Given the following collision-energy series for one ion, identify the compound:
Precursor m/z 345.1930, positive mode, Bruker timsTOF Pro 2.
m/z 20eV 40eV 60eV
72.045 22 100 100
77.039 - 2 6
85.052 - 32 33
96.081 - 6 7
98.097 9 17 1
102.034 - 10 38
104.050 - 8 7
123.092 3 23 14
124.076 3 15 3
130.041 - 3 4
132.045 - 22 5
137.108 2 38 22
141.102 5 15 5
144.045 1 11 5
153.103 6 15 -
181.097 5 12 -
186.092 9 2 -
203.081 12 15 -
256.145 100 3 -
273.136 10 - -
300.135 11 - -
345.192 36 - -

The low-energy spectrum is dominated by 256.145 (C15H18N3O+), the high-energy spectrum by 72.045 (C3H6NO+).
1. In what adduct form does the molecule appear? [M+H]+
2. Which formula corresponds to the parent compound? C18H24N4O3
3. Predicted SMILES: CC1(C)CN(C(=O)N(C)C)CCN1C(=O)COc1ccc(C#N)cc1
4. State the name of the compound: 4-[2-(4-cyanophenoxy)acetyl]-N,N,3,3-tetramethylpiperazine-1-carboxamide
